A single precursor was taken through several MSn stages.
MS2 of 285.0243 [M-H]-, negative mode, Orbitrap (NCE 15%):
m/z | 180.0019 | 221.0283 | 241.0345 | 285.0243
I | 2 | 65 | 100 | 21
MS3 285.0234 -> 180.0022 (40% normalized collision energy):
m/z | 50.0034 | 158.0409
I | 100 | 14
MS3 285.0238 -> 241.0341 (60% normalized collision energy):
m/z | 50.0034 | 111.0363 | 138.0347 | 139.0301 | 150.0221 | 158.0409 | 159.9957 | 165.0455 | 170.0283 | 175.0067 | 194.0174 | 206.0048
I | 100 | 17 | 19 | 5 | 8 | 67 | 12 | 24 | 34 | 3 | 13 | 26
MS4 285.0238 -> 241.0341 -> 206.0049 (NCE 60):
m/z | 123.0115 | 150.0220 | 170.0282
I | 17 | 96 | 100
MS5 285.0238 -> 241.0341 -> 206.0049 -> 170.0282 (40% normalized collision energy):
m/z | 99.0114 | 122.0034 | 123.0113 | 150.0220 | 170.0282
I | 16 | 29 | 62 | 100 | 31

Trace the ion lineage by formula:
C12H8ClF2N2O2- -(CO2)-> C11H8ClF2N2- -(CH4F)-> C10H4ClFN2- -(ClH)-> C10H3FN2-
Deduce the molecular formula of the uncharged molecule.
C12H9ClF2N2O2
Compound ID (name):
1-(3-chlorophenyl)-5-(difluoromethyl)-3-methyl-1H-pyrazole-4-carboxylic acid
Translate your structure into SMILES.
Cc1nn(-c2cccc(Cl)c2)c(C(F)F)c1C(=O)O
